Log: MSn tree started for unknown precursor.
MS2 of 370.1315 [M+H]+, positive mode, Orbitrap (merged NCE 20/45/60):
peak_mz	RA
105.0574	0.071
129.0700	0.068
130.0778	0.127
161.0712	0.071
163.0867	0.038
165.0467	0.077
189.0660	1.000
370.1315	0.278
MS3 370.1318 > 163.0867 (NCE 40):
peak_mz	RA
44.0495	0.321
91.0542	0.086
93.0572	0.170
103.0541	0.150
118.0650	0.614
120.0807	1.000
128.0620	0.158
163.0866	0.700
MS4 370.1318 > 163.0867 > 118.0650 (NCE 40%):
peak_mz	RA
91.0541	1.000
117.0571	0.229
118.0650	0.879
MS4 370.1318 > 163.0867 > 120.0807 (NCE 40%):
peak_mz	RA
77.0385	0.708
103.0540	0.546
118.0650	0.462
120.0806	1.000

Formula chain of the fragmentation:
C20H21ClN3O2+ -(C11H10ClNO)-> C9H11N2O+ -(CH3NO)-> C8H8N+
C20H21ClN3O2+ -(C11H10ClNO)-> C9H11N2O+ -(CHNO)-> C8H10N+
Elemental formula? C20H20ClN3O2. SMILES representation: O=C1NCCN1c1ccc(C(=O)N2CCCC2c2cccc(Cl)c2)cc1.
